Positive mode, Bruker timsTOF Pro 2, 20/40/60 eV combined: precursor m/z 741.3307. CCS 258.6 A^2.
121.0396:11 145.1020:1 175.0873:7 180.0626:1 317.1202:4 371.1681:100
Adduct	[2M+H]+
Formula	C20H20F2N4O
Fragments	371.1681 C20H21F2N4O+, 317.1202 C19H14FN4+, 121.0396 C6H5N2O+
Smiles	O=C(NCCc1c[nH]c2cc(F)cc(F)c12)c1ccc(NCC2CC2)nc1
